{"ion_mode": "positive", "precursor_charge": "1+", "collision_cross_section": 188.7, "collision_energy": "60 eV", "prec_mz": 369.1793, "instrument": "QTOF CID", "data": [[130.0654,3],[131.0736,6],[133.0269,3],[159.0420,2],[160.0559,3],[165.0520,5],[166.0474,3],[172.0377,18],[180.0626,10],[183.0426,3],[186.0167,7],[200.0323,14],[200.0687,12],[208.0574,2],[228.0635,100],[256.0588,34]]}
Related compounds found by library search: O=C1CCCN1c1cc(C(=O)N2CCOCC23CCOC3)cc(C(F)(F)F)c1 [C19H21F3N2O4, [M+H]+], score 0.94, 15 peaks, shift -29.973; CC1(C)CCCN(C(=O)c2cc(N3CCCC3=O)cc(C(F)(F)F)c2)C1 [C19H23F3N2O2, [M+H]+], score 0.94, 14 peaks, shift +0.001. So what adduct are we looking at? [M+H]+. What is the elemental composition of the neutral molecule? C19H23F3N2O2. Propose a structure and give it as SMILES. CC1CCCC(C)N1C(=O)c1cc(N2CCCC2=O)cc(C(F)(F)F)c1. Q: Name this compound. 1-{3-[(2R,6S)-2,6-dimethylpiperidine-1-carbonyl]-5-(trifluoromethyl)phenyl}pyrrolidin-2-one.
